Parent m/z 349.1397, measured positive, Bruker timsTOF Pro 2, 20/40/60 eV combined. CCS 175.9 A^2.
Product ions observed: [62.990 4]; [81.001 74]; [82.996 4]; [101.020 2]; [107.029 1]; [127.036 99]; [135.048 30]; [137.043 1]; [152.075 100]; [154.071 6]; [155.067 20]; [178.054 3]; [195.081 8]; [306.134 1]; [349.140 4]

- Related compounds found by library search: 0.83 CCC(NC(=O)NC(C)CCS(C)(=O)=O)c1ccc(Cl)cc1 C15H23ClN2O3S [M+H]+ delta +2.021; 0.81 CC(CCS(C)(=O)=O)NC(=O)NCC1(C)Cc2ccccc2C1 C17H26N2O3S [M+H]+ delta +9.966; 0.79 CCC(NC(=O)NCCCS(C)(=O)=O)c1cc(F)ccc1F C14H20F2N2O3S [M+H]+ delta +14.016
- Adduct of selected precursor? [M+H]+
- Best-fit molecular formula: C15H22F2N2O3S
- What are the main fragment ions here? 155.067 C9H9F2+; 152.075 C5H14NO2S+; 135.048 C5H11O2S+; 127.036 C7H5F2+; 81.001 CH5O2S+
- Inferred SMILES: Fc1cc(F)ccc1C(CC)NC(=O)NC(C)CCS(C)(=O)=O
